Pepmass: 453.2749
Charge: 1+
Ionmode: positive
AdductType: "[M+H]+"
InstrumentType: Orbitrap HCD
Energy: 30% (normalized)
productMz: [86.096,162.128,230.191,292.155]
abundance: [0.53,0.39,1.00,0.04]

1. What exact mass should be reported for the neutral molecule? 452.2675
2. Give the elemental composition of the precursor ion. C27H37N2O4+
3. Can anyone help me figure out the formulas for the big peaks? 292.155 C16H22NO4+, 230.191 C16H24N+, 162.128 C11H16N+, 86.096 C5H12N+
4. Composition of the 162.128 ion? C11H16N+
5. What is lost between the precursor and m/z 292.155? C11H15N
6. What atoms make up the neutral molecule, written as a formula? C27H36N2O4
7. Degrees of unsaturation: 11
8. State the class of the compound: Phenylpiperidines
9. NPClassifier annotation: Terpenoids; Diterpenoids
10. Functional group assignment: carboxylic acid; amide; aniline nitrogen; benzene ring; piperidine
11. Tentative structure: CCOc1cc(CC(=O)NC(CC(C)C)c2ccccc2N2CCCCC2)ccc1C(=O)O
12. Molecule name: Repaglinide
13. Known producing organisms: Salvia regla
